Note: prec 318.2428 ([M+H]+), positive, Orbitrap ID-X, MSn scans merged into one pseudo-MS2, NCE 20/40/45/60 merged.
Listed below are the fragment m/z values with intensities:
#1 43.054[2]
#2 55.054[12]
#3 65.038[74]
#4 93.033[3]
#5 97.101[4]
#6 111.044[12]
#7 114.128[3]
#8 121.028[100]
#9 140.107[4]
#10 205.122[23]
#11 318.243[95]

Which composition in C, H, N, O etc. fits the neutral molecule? C20H31NO2. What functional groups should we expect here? amide, benzene ring, piperidine. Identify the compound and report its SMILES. CCCCCCOc1ccc(C(=O)N2CC(C)CC(C)C2)cc1.
